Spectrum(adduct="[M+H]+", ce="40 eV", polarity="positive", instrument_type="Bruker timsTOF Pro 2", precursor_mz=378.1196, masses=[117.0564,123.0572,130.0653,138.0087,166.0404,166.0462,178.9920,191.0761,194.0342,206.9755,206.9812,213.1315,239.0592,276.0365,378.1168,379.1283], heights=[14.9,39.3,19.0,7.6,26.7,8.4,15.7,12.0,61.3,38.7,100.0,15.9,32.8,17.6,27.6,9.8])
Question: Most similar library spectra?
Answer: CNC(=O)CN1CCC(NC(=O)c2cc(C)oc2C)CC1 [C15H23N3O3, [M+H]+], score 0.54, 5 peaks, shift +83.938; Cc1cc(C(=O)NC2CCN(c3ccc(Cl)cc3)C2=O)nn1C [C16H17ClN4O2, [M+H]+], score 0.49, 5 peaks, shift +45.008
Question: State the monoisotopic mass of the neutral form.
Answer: 377.1118
Question: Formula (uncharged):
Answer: C16H19ClF3N3O2
Question: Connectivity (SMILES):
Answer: CN(C)CC(=O)N1CCN(C(=O)c2ccc(C(F)(F)F)cc2Cl)CC1
